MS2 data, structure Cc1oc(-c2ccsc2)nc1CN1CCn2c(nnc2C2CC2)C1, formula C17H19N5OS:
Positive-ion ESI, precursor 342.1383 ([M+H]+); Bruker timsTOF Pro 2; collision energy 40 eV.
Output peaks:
major: 110.006; 165.114 [C8H13N4+]; 178.033 [C9H8NOS+]
moderate: 163.098 [C8H11N4+]; 164.106; 180.029
minor: 122.072 [C6H8N3+]; 149.083 [C7H9N4+]
Collision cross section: 173.5
